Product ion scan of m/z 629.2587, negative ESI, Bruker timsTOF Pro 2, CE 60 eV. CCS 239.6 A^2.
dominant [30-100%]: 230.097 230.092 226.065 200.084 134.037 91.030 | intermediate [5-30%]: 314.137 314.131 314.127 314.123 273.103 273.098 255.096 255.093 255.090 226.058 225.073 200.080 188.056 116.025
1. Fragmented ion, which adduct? [2M-H]-
2. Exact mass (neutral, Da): 315.1331
3. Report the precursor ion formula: C30H33N10O6-
4. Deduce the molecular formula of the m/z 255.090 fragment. C13H11N4O2-
5. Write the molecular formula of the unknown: C15H17N5O3
6. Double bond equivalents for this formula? 10
7. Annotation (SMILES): Cc1noc(C(NC(=O)c2cc(C#N)c[nH]2)C2CCOCC2)n1
